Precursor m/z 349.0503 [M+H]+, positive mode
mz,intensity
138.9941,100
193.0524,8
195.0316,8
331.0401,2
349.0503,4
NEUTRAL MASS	348.0432
CANDIDATE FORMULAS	C17H14Cl2N2O2 (-0.6 ppm), C8H18ClN4O5PS (+1.8 ppm), C11H15ClF2O8 (+1.9 ppm), C13H15ClFN2O4P (-3.4 ppm), C15H12F4O3S (-3.7 ppm); 63 CHNOPSFCl formulas within 5 ppm
FORMULA	C17H14Cl2N2O2
SMILES	CC1=NN(C(=O)c2ccccc2Cl)C(O)(c2ccc(Cl)cc2)C1
INSTRUMENT	Orbitrap ID-X
COLLISION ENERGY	NCE 20%
